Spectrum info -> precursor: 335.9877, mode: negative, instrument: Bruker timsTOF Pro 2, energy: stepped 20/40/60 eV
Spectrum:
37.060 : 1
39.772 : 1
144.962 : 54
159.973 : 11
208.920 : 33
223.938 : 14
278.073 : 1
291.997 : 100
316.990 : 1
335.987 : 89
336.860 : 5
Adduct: [M-H]-
Neutral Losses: CO2 (carbon dioxide) to 291.997
Formula: C12H13Cl2NO4S
Rdbe: 6
Name: 1-(3,4-dichlorobenzenesulfonyl)piperidine-4-carboxylic acid
Smiles: O=C(O)C1CCN(S(=O)(=O)c2ccc(Cl)c(Cl)c2)CC1
